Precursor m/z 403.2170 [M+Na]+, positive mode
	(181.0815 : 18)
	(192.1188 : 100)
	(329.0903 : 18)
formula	C21H30F2N2O2
fragments	192.1188 C12H15FN+; 181.0815 C11H11F2+
smiles	CCC1(O)CCC(NC(=O)N2CCC(C(F)c3ccccc3F)CC2)CC1
instrument	Bruker timsTOF Pro 2
collision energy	40 eV
ccs	206.8
